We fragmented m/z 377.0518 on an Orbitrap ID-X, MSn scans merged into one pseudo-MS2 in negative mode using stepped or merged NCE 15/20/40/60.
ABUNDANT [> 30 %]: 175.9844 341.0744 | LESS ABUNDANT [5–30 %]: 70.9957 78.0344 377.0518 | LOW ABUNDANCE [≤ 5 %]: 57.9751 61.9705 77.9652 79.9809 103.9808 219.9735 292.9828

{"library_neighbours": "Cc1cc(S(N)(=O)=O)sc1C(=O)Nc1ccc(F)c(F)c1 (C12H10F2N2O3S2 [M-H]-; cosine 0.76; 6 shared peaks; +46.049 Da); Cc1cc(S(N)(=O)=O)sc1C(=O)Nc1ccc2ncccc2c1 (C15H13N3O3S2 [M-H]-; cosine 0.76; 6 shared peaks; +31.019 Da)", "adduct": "[M+Cl]-", "formula": "C13H18N4O3S2", "fragments": "341.0744 C13H17N4O3S2-; 175.9844 C5H6NO2S2-; 78.0344 C5H4N-", "groups": "amide, sulfonamide, thiophene, imidazole", "smiles": "c1(C)nccn1CCCNC(=O)c1sc(S(N)(=O)=O)cc1C"}
